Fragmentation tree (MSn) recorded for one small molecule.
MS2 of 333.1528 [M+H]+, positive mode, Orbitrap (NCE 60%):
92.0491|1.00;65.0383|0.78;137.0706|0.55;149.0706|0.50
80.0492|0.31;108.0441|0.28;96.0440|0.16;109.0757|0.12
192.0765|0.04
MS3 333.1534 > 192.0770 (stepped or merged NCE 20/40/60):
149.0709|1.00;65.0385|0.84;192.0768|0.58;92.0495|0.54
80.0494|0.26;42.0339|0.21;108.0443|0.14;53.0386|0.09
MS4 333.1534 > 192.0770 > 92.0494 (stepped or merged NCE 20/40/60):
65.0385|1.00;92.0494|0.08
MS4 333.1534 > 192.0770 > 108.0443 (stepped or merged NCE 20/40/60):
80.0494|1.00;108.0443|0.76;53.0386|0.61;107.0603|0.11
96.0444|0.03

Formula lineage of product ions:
C14H20F3N4O2+ -(C5H10F3N)-> C9H10N3O2+ -(C3H4N2O)-> C6H6NO+
- Neutral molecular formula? C14H19F3N4O2
- Report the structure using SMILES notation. CC(C)C(NC(=O)N1CCc2c(ncn(C)c2=O)C1)C(F)(F)F
